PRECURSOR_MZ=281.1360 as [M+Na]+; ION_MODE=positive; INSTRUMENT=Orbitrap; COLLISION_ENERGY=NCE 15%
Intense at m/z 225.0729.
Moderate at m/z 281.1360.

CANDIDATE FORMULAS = C9H18F4N4 (+0.1 ppm), C13H22O5 (+0.2 ppm), C7H15FN10 (+1.0 ppm); 5 CHNOPSFCl formulas within 5 ppm
FORMULA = C13H22O5
FRAGMENTS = 225.0729 C9H14NaO5+
NEUTRAL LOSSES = C4H8 (butene) to 225.0729
GROUPS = ester; alkyne
NAME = PROPARGYL-PEG2-CH2CO2TBU
SMILES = C#CCOCCOCCOCC(=O)OC(C)(C)C
